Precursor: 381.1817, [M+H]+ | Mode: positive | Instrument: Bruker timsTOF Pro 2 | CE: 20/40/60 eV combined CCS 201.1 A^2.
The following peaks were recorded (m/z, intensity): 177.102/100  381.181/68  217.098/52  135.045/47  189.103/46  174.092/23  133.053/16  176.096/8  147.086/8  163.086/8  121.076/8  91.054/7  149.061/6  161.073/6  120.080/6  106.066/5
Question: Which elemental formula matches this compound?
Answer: C22H24N2O4
Question: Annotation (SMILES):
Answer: CC1(C)Cc2cccc(OCC(=O)Nc3ccc(N4CCCC4=O)cc3)c2O1
Question: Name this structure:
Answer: 2-[(2,2-dimethyl-2,3-dihydro-1-benzofuran-7-yl)oxy]-N-[4-(2-oxopyrrolidin-1-yl)phenyl]acetamide
